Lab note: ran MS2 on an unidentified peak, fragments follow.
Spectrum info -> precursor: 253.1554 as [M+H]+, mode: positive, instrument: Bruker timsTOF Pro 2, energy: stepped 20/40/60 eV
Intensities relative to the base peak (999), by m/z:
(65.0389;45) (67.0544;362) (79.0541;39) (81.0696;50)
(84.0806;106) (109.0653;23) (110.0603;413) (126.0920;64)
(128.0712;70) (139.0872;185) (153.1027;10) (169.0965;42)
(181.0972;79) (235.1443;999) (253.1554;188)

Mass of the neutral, [M+H]+ basis: 253.1554 - 1.0073 = 252.1481 Da
10 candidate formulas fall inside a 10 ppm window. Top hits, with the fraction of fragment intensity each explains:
C10H21FN2O4 -1.6 ppm, 44%
C13H20N2O3 +2.9 ppm, 100%
C8H21ClN6O +6.3 ppm, 49%
C11H17FN6 -6.9 ppm, 24%
C7H21N6O2P +7.0 ppm, 72%
Highest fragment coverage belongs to C13H20N2O3, which deviates by +2.9 ppm and has RDBE 5.
With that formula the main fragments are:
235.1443 C13H19N2O2+, loss of water (H2O)
181.0972 C9H13N2O2+, loss of C4H8O
139.0872 C7H11N2O+, loss of C6H10O2
128.0712 C6H10NO2+, loss of C7H11NO
110.0603 C6H8NO+, loss of C7H13NO2
84.0806 C5H10N+, loss of C8H11NO3
67.0544 C5H7+, loss of C8H14N2O3
The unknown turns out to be 3-({2-azabicyclo[2.1.1]hexane-2-carbonyl}amino)-2-cyclobutylpropanoic acid; its formula is C13H20N2O3 and its SMILES is O=C(O)C(CNC(=O)N1CC2CC1C2)C1CCC1.
